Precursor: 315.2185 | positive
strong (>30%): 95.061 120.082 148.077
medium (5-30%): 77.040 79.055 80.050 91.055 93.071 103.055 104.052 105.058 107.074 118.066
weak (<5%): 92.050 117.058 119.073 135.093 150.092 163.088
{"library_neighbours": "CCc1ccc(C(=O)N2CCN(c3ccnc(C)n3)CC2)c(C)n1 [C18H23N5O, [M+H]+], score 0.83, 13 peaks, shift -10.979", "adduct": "[M+H]+", "neutral_mass": "314.2107", "formula": "C18H26N4O", "precursor_ion": "C18H27N4O+", "smiles": "Cc1cc(C)c(C(=O)N(Cc2cnn(C)c2)CC(C)C)c(C)n1", "instrument": "Bruker timsTOF Pro 2", "collision_energy": "60 eV", "ccs": "176.5"}
